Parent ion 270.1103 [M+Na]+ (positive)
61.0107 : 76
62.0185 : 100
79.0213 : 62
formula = C14H17NO3
instrument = Orbitrap ID-X
collision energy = NCE 60%
